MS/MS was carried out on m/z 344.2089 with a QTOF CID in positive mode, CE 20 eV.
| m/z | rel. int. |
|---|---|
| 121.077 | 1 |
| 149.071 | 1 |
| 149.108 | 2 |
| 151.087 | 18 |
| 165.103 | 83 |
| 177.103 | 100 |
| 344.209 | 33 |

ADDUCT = [M+H]+
FRAGMENTS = 177.103 C10H13N2O+; 165.103 C9H13N2O+; 151.087 C8H11N2O+
FORMULA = C18H25N5O2
SMILES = CC(C)Cn1cc(C(=O)NCc2cccnc2N2CCOCC2)cn1
